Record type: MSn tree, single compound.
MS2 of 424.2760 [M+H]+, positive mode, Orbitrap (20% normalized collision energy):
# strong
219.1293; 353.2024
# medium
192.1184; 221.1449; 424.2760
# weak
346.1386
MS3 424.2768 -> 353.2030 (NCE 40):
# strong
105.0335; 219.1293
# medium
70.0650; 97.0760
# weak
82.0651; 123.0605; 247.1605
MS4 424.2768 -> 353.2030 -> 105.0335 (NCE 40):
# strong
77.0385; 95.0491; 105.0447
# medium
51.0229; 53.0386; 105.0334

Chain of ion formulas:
C26H35FN3O+ -(C4H9N)-> C22H26FN2O+ -(C15H21FN2)-> C7H5O+
Q: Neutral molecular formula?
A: C26H34FN3O
Q: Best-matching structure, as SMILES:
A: CC(CN1CCN(CC(c2ccc(F)cc2)N2CCCC2)CC1)C(=O)c1ccccc1
Q: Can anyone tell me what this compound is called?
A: 3-{4-[2-(4-fluorophenyl)-2-(1-pyrrolidinyl)ethyl]-1-piperazinyl}-2-methyl-1-phenyl-1-propanone
